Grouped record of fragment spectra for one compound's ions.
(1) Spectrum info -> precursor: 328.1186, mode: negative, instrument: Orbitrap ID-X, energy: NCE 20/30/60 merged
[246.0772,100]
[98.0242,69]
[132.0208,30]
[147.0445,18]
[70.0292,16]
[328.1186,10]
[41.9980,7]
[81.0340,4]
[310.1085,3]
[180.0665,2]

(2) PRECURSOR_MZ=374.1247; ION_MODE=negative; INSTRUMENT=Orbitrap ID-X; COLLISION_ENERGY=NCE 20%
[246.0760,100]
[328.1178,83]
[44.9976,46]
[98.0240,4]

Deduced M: 329.1259 from 328.1186 as [M-H]-, 329.1265 from 374.1247 as [M+HCOO]-.
- Best-fit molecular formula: C18H19NO5
- For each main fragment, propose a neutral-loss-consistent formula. from the [M+HCOO]- precursor, 328.1178 C18H18NO5-, 246.0760 C13H12NO4-
- Annotation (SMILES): COc1cccc2cc(C(=O)NCC(C)(O)Cc3ccco3)oc12
